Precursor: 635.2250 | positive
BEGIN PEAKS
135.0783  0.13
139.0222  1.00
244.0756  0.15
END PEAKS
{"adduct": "[2M+H]+", "neutral_mass": "317.1086", "formula": "C17H19NO3S", "precursor_ion": "C34H39N2O6S2+", "fragments": "139.0222 C7H7OS+", "smiles": "Cc1cc(C)c(C(=O)Nc2ccc(CC(C)C(=O)O)cc2)s1", "name": "3-[4-(3,5-dimethylthiophene-2-amido)phenyl]-2-methylpropanoic acid", "instrument": "Bruker timsTOF Pro 2", "collision_energy": "60 eV", "ccs": "235.1"}
